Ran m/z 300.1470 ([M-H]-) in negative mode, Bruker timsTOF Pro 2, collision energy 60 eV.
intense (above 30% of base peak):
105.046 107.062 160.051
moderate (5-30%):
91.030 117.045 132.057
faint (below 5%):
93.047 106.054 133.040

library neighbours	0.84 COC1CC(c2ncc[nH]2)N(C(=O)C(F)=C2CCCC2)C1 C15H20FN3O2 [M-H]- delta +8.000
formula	C15H19N5O2
precursor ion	C15H18N5O2-
rdbe	9
smiles	COC1CC(c2ncc[nH]2)N(C(=O)c2cnc(C)nc2C)C1
name	5-[(2S,4R)-2-(1H-imidazol-2-yl)-4-methoxypyrrolidine-1-carbonyl]-2,4-dimethylpyrimidine
